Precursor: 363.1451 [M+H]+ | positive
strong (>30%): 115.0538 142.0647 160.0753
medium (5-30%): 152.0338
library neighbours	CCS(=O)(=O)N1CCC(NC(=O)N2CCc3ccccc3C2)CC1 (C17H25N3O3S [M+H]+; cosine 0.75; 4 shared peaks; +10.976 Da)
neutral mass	362.1379
formula	C20H18N4O3
fragments	142.0647 C10H8N+
smiles	Cc1cc2ccccc2nc1C(=O)N1CC2CC1C2c1ocnc1C(N)=O
instrument	Orbitrap ID-X
collision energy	NCE 60
